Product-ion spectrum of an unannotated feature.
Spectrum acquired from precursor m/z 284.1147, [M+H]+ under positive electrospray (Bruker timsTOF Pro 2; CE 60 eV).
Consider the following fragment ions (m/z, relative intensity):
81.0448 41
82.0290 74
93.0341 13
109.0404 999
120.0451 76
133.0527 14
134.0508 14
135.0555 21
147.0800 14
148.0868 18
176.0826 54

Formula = C14H13N5O2
Smiles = c1nn(C)cc1C(=O)Oc1cccc(-c2ncn(C)n2)c1
